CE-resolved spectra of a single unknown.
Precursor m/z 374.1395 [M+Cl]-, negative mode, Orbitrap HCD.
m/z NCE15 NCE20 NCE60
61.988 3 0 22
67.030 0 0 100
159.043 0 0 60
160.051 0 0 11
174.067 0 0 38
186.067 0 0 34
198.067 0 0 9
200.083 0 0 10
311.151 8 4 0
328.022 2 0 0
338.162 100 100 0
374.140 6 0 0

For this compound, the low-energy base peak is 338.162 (C18H20N5O2-) and the high-energy base peak is 67.030 (C3H3N2-).
FRAGMENTS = 338.162 C18H20N5O2-; 200.083 C11H10N3O-; 186.067 C10H8N3O-; 174.067 C9H8N3O-; 160.051 C8H6N3O-; 67.030 C3H3N2-
FORMULA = C18H21N5O2
SMILES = COc1cccc2c(NC3CC(Cn4ccnc4)CC3O)ncnc12
